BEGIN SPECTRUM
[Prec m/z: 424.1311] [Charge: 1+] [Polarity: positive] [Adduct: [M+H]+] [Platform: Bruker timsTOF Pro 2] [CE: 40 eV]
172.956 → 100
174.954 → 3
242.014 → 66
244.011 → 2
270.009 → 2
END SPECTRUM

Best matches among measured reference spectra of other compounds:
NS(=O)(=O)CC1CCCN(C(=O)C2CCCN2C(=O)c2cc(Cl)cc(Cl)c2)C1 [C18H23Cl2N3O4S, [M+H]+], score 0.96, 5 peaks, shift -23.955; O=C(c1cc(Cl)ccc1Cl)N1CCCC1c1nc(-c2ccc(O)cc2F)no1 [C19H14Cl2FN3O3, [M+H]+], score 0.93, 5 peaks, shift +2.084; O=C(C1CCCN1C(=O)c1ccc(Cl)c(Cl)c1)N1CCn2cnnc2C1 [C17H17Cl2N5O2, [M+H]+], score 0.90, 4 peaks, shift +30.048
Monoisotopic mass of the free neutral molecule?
423.1229
Which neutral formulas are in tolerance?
C16H24Cl2FN5O3 (-0.5 ppm), C18H14F5N7 (+1.7 ppm), C19H23Cl2N5O2 (+2.2 ppm), C22H21ClF3NO2 (+6.0 ppm), C17H22Cl2F3N5 (+8.0 ppm); 205 CHNOPSFCl formulas within 10 ppm
Identify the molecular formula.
C19H23Cl2N5O2
Anyone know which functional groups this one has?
amide; benzene ring; pyrrolidine; aryl chloride
Compound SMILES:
CC(C)(C)n1ncnc1CNC(=O)C1CCCN1C(=O)c1cc(Cl)ccc1Cl
